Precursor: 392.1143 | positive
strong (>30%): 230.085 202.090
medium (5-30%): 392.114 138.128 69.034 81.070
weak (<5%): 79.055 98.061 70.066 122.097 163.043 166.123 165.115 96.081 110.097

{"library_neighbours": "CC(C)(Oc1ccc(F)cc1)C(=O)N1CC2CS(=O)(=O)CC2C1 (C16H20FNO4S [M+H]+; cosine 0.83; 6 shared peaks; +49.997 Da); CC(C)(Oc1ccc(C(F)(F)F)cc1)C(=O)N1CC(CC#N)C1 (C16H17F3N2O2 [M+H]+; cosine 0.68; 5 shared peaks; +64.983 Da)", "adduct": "[M+H]+", "candidate_formulas": "C17H20F3NO4S (+1.3 ppm), C12H15F2N7O6 (+4.7 ppm), C21H12F3N5 (+6.5 ppm), C11H19FN9O2PS (-8.7 ppm); 143 CHNOPSFCl formulas within 10 ppm", "formula": "C17H20F3NO4S", "groups": "amide; sulfone; benzene ring; trifluoromethyl", "smiles": "CC(C)(Oc1ccc(C(F)(F)F)cc1)C(=O)N1CC(C2CS(=O)(=O)C2)C1", "instrument": "Bruker timsTOF Pro 2", "collision_energy": "20/40/60 eV combined", "ccs": "191.6"}
